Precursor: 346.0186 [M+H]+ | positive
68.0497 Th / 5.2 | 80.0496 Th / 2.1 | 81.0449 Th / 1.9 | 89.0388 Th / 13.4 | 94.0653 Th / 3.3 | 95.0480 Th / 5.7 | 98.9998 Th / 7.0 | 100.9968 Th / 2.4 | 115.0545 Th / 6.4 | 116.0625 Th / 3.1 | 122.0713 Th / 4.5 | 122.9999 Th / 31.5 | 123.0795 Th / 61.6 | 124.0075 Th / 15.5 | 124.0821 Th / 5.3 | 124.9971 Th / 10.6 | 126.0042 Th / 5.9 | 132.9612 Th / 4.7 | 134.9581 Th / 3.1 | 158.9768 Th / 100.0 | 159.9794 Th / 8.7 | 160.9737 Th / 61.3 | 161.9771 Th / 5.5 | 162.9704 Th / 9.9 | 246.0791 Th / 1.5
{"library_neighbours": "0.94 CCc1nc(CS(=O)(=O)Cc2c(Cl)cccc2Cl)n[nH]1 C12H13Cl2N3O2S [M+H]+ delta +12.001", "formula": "C13H13Cl2N3O2S", "fragments": "158.9768 C7H5Cl2+; 124.0075 C7H5Cl+; 122.9999 C7H4Cl+", "smiles": "O=S(=O)(Cc1nc(C2CC2)n[nH]1)Cc1c(Cl)cccc1Cl", "name": "3-cyclopropyl-5-{[(2,6-dichlorophenyl)methanesulfonyl]methyl}-1H-1,2,4-triazole", "instrument": "Bruker timsTOF Pro 2", "collision_energy": "60 eV", "ccs": "173.6"}
